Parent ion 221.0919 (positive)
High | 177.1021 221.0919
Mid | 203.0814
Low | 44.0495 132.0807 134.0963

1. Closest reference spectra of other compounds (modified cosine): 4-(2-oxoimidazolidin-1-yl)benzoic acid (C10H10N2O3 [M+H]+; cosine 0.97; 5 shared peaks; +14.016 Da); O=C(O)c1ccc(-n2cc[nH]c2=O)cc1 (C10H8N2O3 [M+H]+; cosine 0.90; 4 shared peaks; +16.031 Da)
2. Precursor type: [M+H]+
3. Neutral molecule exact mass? 220.0848
4. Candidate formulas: C9H14F2N2S (+0.2 ppm), C11H12N2O3 (-0.8 ppm), C6H13ClN6O (+3.1 ppm)
5. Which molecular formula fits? C11H12N2O3
6. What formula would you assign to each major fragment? 203.0814 C11H11N2O2+; 177.1021 C10H13N2O+
7. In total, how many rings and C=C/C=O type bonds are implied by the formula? 7
8. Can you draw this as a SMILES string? Cc1cc(C(=O)O)ccc1N1CCNC1=O
9. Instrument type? Orbitrap ID-X
10. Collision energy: 20% (normalized)
